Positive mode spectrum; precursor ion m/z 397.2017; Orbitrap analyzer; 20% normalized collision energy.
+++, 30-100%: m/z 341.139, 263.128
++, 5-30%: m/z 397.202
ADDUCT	[M+H]+
FORMULA	C24H28O5
FRAGMENTS	341.139 C20H21O5+; 263.128 C15H19O4+
NAME	(E)-3-(4-methoxyphenyl)-1-[2,4,6-trimethoxy-3-(3-methylbut-2-enyl)phenyl]prop-2-en-1-one
SMILES	O(C)c1cc(OC)c(C(=O)C=Cc2ccc(OC)cc2)c(OC)c1CC=C(C)C
